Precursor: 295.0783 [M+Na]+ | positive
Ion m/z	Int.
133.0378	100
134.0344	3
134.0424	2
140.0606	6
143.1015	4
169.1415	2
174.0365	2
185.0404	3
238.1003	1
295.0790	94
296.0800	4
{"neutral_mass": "272.0885", "formula": "C11H11F3N4O", "fragments": "133.0378 C5H6N2NaO+", "groups": "nitrile, urea, pyridine, trifluoromethyl", "smiles": "C(#N)CCCNC(=O)Nc1cc(C(F)(F)F)ccn1", "instrument": "Bruker timsTOF Pro 2", "collision_energy": "20 eV", "ccs": "169.3"}
